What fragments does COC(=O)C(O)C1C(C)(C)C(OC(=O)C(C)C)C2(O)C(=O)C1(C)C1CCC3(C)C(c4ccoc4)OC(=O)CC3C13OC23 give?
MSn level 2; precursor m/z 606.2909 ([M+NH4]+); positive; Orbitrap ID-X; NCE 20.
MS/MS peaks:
strong (>30%): 155.070 [C8H11O3+] 95.049 [C6H7O+] 483.203 [C27H31O8+] 465.193 [C27H29O7+] 405.165 395.187 [C24H27O5+]
medium (5-30%): 423.183 [C25H27O6+] 455.209 501.214 [C27H33O9+] 377.176 [C24H25O4+] 437.199 243.102 [C15H15O3+]
